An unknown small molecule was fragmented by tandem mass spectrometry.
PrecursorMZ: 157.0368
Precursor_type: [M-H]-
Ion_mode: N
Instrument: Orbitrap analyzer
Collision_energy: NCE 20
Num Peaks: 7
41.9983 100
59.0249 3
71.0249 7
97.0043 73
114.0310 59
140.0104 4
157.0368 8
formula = C4H6N4O3
smiles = O=C1NC(=O)C(NC(N)=O)N1
name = allantoin
reported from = Aristolochia mollissima, Aristolochia kaempferi, Solanum lycopersicum, Rhinacanthus nasutus, among others
